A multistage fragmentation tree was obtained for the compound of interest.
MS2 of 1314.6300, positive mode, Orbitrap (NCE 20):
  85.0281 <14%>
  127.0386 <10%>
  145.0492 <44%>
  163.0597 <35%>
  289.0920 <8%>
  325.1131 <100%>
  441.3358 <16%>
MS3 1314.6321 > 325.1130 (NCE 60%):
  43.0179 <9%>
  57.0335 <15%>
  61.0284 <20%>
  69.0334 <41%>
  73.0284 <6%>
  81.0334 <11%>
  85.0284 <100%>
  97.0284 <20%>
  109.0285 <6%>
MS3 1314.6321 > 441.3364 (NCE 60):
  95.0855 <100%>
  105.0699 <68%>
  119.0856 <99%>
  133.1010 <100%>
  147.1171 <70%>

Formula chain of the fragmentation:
C60H100NO30+ -(C48H79NO20)-> C12H21O10+
Q: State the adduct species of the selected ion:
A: [M+NH4]+
Q: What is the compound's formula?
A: C60H96O30
Q: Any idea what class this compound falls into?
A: Prenol lipids / Terpene glycosides
Q: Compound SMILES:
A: OC1C(O)C(CO)OC(OC(=O)C2(C)C(O)CCC3(C)C2CCC2(C)C3CC=C3C4CC(C)(C)CCC4(C(=O)OC4OC(COC5OC(CO)C(O)C(O)C5OC5OC(CO)C(O)C(O)C5O)C(O)C(OC5OC(CO)C(O)C(O)C5O)C4O)CCC32C)C1O
